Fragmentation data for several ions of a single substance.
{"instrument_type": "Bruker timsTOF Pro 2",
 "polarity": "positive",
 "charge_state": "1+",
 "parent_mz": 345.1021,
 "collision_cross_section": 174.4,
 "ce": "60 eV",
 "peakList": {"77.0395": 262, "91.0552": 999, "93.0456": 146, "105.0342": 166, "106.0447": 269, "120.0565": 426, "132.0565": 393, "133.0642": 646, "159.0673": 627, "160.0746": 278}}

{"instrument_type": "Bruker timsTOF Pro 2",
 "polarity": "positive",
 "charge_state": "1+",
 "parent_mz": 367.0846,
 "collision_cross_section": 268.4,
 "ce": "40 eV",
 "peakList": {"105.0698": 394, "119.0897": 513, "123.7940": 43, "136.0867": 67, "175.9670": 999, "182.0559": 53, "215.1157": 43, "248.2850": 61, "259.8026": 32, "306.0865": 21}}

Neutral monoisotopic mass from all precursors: 344.0948 from 345.1021 as [M+H]+; 344.0954 from 367.0846 as [M+Na]+.
Formula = C16H16N4O3S
Fragments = from the [M+Na]+ precursor, 175.9670 C5HN2NaO2S+, 105.0698 C8H9+
Name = 4-methoxy-3-methyl-N-[2-(1H-pyrazol-1-yl)pyridin-3-yl]benzene-1-sulfonamide
Smiles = COc1ccc(S(=O)(=O)Nc2cccnc2-n2cccn2)cc1C
